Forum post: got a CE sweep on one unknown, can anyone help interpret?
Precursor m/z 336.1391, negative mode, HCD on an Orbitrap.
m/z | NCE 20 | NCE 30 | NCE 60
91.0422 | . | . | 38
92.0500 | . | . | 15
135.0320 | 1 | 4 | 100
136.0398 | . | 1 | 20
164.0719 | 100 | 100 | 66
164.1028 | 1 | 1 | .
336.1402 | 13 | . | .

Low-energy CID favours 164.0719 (C9H10NO2-), whereas high-energy CID favours 135.0320 (C7H5NO2-).
ADDUCT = [M-H]-
FORMULA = C16H23N3O3S
SMILES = CCOC(=O)c1ccc(NC(=S)NCCN2CCOCC2)cc1
